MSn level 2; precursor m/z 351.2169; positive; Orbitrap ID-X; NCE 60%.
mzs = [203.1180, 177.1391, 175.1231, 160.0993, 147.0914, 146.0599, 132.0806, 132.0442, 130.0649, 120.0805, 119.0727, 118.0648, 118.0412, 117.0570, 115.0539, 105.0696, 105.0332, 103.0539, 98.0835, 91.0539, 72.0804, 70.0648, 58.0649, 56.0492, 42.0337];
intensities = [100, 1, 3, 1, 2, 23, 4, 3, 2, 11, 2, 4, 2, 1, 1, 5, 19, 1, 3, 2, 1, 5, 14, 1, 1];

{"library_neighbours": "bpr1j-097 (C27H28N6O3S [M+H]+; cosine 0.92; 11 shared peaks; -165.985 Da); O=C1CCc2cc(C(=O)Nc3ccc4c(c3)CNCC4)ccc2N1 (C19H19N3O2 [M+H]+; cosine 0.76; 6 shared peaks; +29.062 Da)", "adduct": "[M+H]+", "candidate_formulas": "C21H26N4O (-3.0 ppm), C21H31FOS (+4.7 ppm), C18H35FOS2 (-4.9 ppm); 15 CHNOPSFCl formulas within 5 ppm", "formula": "C21H26N4O", "precursor_ion": "C21H27N4O+", "smiles": "c1(C2CC2N)ccc(NC(=O)c2ccc(N3CCN(C)CC3)cc2)cc1"}
